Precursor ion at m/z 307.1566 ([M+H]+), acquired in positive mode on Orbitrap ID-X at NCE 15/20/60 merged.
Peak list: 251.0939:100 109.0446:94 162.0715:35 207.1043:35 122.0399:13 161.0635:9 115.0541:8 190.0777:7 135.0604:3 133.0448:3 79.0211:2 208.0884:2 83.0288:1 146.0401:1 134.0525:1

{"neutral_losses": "C4H8 (butene) to 251.0939; C5H8O2 (C5H8O2 (Boc group as isobutene + CO2)) to 207.1043", "diagnostic_ions": "109.0446 = fluorobenzyl", "formula": "C15H19FN4O2", "smiles": "CC(C)(C)OC(=O)NCc1cn(Cc2ccccc2F)nn1"}
